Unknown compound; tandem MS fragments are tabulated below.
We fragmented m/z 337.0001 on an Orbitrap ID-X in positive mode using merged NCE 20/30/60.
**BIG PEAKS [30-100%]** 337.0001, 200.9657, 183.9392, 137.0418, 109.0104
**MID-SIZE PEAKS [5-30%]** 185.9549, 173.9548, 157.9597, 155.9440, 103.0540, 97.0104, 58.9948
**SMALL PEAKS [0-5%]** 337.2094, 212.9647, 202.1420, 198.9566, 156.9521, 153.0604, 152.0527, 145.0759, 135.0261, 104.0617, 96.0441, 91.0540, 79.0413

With [M+H]+ as the ion type, we get M = 337.0001 - 1.0073 = 335.9928.
The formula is C14H13BrN2OS (-1.1 ppm, RDBE 9).
Peak-by-peak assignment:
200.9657 C6H6BrN2O+, loss of C8H8S
183.9392 C6H3BrNO+, loss of C8H11NS
157.9597 C5H5BrN+, loss of C9H9NOS
137.0418 C8H9S+, loss of C6H5BrN2O
109.0104 C6H5S+, loss of C8H9BrN2O
Candidate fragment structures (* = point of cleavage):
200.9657 *NC(=O)c1cncc(Br)c1
183.9392 *C(=O)c1cncc(Br)c1
157.9597 *c1cncc(Br)c1
137.0418 *CC1(c2ccsc2)CC1
Hence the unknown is c1cscc1C1(CNC(=O)c2cncc(Br)c2)CC1, corresponding to C14H13BrN2OS.
